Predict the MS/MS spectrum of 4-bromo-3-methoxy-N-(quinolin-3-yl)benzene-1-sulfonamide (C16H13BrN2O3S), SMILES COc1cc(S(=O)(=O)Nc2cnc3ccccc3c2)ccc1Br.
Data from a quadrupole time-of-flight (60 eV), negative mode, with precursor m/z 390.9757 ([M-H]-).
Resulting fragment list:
mz_values <- c(78.9181, 143.0614, 169.9362, 185.9322, 195.9391, 284.9795)
intensity_values <- c(1000, 79, 196, 84, 58, 163)
label <- c("Br-", "C9H7N2-", "C6H3BrO-", NA, NA, NA)
CCS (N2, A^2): 180.7
